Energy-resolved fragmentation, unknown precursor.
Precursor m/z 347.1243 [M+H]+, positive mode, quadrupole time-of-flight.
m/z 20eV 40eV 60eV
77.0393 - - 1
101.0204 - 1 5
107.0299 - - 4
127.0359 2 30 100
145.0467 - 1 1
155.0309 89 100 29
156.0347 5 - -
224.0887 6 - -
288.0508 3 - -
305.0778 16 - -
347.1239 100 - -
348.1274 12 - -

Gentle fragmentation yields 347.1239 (C15H21F2N2O3S+) as the main ion, while stronger fragmentation makes 127.0359 (C7H5F2+) the main ion.
1. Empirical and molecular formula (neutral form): C15H20F2N2O3S
2. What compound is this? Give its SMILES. CC(C)NS(=O)(=O)C1CCN(C(=O)c2ccc(C(F)F)cc2)C1
3. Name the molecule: 1-[4-(difluoromethyl)benzoyl]-N-(propan-2-yl)pyrrolidine-3-sulfonamide
